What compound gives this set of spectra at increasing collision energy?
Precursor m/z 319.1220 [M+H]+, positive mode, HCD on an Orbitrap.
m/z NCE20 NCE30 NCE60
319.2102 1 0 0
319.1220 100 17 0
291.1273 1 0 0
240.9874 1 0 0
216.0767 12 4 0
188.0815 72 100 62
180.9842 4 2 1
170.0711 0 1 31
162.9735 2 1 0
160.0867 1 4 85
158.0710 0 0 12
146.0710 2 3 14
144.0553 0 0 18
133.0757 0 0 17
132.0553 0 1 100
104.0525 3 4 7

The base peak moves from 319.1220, C15H19N4O2S+, at the lowest energy to 132.0553, C7H6N3+, at the highest.
FORMULA: C15H18N4O2S
SMILES: S1CCN(C(=O)C2CN(c3ncccc3C#N)CCO2)CC1
